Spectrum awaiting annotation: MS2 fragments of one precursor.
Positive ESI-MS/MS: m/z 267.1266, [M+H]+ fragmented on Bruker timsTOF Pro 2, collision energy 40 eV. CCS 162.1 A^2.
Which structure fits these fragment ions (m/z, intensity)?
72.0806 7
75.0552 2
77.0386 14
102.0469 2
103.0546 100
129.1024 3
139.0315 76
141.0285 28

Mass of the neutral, [M+H]+ basis: 267.1266 - 1.0073 = 266.1193 Da
Only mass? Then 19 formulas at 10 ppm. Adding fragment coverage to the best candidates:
C14H19ClN2O +2.8 ppm, 88%
C12H18N4OS -3.0 ppm, 88%
C13H19N2O2P +3.4 ppm, 88%
C12H15FN4O2 +5.3 ppm, 88%
C15H14N4O +9.6 ppm, 88%
No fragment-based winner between C14H19ClN2O and C15H14N4O; C14H19ClN2O is assigned (+2.8 ppm, RDBE 6).
Major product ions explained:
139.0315 C8H8Cl+, loss of C6H12N2O
103.0546 C8H7+, loss of C6H13ClN2O
77.0386 C6H5+, loss of C8H15ClN2O; phenyl
72.0806 C4H10N+, loss of C10H10ClNO
Name: 1-[1-(4-chlorophenyl)ethyl]-3-(cyclopropylmethyl)-1-methylurea; Formula: C14H19ClN2O; SMILES: CC(c1ccc(Cl)cc1)N(C)C(=O)NCC1CC1
